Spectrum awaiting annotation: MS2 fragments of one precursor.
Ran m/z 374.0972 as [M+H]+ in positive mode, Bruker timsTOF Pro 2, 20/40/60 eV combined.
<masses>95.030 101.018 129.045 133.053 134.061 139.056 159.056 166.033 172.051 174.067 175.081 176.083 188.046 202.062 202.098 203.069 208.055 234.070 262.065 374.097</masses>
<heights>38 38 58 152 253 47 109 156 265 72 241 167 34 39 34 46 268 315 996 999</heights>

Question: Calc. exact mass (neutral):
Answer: 373.0896
Question: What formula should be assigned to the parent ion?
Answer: C18H17FN3O3S+
Question: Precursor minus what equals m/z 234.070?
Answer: C7H5FO2
Question: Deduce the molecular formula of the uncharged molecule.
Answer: C18H16FN3O3S
Question: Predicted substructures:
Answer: amide, methoxy, benzene ring, aryl fluoride
Question: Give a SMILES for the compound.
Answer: COc1ccc(-c2nsc(NC(=O)C(C)Oc3ccc(F)cc3)n2)cc1
